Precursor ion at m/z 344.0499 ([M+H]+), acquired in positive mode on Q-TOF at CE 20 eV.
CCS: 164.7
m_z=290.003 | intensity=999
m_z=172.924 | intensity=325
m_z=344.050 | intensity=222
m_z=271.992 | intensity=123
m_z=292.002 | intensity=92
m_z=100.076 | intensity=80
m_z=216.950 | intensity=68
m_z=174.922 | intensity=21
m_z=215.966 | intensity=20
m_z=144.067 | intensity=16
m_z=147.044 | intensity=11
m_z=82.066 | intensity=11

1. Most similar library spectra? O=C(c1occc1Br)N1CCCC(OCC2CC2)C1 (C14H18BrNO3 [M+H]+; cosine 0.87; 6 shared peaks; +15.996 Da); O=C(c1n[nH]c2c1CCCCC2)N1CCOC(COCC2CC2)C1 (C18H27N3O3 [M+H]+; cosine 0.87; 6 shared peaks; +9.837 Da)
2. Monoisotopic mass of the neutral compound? 343.0419
3. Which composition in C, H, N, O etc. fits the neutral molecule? C14H18BrNO4
4. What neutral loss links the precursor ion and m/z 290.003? C4H6
5. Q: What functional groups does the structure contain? amide, morpholine, furan, aryl bromide
6. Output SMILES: O=C(c1ccoc1Br)N1CCOC(COCC2CC2)C1
